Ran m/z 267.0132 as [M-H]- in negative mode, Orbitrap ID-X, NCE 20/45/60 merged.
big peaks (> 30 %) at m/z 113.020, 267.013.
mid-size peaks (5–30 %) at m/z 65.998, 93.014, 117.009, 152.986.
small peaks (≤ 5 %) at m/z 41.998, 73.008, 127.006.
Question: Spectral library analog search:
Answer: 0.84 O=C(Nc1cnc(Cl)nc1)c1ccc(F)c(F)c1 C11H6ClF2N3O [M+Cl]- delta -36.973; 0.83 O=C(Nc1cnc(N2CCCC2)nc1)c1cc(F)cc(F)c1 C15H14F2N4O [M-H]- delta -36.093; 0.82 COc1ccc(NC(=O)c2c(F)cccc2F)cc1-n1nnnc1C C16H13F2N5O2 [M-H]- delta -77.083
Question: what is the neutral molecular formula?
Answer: C12H7ClF2N2O
Question: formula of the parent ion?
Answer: C12H6ClF2N2O-
Question: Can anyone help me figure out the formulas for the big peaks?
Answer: 152.986 C6H2ClN2O-, 127.006 C5H4ClN2-, 117.009 C6HN2O-, 113.020 C6H3F2-, 93.014 C6H2F-
Question: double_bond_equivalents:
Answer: 9
Question: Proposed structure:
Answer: O=C(Nc1ccc(Cl)nc1)c1ccc(F)c(F)c1
